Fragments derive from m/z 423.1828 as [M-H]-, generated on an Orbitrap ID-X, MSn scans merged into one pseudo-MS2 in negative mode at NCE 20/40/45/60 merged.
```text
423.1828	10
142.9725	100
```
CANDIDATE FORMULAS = C26H24N4O2 (+0.4 ppm), C13H23F3N10O3 (-1.4 ppm), C17H33ClN4O4S (-2.4 ppm); 72 CHNOPSFCl formulas within 5 ppm
FORMULA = C26H24N4O2
